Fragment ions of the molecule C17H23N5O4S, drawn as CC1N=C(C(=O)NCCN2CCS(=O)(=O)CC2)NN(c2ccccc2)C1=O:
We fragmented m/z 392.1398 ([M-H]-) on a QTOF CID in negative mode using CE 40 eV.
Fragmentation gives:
      m/z rel. int.
   67.029         4
   67.032         2
   92.050       100
   95.025        17
  117.045         5
  146.060         2
  173.057         3
  188.083        56
CCS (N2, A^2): 194.8
